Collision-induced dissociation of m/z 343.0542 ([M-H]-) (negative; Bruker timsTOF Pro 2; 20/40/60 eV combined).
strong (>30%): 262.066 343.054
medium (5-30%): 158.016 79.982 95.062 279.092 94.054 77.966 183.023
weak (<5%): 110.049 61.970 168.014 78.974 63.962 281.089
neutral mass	344.0613
formula	C12H16N4O4S2
rdbe	7
smiles	Cc1n[nH]c(C)c1S(=O)(=O)Nc1ccc(CS(N)(=O)=O)cc1
name	3,5-dimethyl-N-[4-(sulfamoylmethyl)phenyl]-1H-pyrazole-4-sulfonamide
